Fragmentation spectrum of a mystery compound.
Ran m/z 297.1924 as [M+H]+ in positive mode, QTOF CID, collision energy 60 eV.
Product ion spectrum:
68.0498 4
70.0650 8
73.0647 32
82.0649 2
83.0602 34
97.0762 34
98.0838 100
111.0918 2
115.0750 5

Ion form [M+H]+; neutral M computed as 297.1924 - 1.0073 = 296.1851.
Elemental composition C14H24N4O3 (+1.0 ppm, RDBE 5), picked from 12 formulas within 10 ppm.
The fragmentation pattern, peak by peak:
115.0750 C6H11O2+, loss of C8H14N4O
98.0838 C5H10N2+, loss of C9H15N2O3
97.0762 C5H9N2+, loss of C9H16N2O3
83.0602 C4H7N2+, loss of C10H18N2O3
73.0647 C4H9O+, loss of C10H16N4O2
70.0650 C4H8N+, loss of C10H17N3O3
68.0498 C4H6N+, loss of C10H19N3O3
The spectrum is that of methyl 3-methyl-4-[4-methyl-3-(3-methyl-1,2,4-oxadiazol-5-yl)piperazin-1-yl]butanoate, C14H24N4O3, SMILES COC(=O)CC(C)CN1CCN(C)C(c2nc(C)no2)C1.
